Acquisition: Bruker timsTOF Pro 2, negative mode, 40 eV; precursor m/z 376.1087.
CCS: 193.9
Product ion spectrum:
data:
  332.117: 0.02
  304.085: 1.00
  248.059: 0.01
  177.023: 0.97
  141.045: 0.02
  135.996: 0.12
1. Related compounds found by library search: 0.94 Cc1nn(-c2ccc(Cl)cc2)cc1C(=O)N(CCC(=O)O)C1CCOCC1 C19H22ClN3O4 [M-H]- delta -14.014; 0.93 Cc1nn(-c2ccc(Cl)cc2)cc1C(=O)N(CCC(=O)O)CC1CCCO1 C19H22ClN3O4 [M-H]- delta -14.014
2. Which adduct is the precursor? [M-H]-
3. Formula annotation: C18H20ClN3O4
4. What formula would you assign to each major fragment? 304.085 C15H15ClN3O2-; 177.023 C9H6ClN2-
5. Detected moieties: carboxylic acid, amide, benzene ring, pyrazole, aryl chloride
6. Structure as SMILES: O=C(O)CCN(C(=O)c1cc(-c2ccc(Cl)cc2)n[nH]1)C1CCOCC1
